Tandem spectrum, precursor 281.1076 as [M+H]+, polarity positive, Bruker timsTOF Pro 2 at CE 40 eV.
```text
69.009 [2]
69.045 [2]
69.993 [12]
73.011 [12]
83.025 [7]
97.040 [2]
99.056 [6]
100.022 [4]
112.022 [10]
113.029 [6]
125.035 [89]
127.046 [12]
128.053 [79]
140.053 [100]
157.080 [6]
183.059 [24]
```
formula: C12H16N4O2S
fragments: 183.059 C8H11N2OS+; 157.080 C7H13N2S+; 140.053 C7H10NS+; 128.053 C6H10NS+; 127.046 C6H9NS+; 125.035 C5H5N2O2+; 112.022 C5H6NS+; 83.025 C3H3N2O+
smiles: Cc1cc(NC(=O)NCC(C)c2ncc(C)s2)no1
